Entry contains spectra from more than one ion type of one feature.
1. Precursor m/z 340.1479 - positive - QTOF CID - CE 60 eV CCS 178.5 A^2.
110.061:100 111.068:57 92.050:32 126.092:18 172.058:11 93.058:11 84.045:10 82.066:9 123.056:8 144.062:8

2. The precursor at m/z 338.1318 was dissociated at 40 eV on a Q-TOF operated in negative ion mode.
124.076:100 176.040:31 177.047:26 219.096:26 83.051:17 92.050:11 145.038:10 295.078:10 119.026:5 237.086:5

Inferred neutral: 339.1406 from 340.1479 as [M+H]+; 339.1391 from 338.1318 as [M-H]-
Formula: C16H19F2N3O3
Fragments: from the [M+H]+ precursor, 172.058 C8H8F2NO+; 126.092 C7H12NO+; 111.068 C6H9NO+; 93.058 C6H7N+; 84.045 C4H6NO+
Smiles: Cc1nc(C(C)C)oc1C(=O)NCc1cccnc1OCC(F)F
Name: N-{[2-(2,2-difluoroethoxy)pyridin-3-yl]methyl}-4-methyl-2-(propan-2-yl)-1,3-oxazole-5-carboxamide
